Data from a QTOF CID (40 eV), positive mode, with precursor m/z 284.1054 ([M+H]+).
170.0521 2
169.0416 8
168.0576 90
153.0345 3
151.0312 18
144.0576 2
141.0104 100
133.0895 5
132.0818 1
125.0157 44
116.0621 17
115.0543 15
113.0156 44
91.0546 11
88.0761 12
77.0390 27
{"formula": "C14H18ClNO3", "fragments": "168.0576 C9H11ClN+; 141.0104 C7H6ClO+; 125.0157 C7H6Cl+; 113.0156 C6H6Cl+; 77.0390 C6H5+", "smiles": "c1cc(Cl)ccc1C(CC)(NC(=O)C(C)C)C(=O)O"}
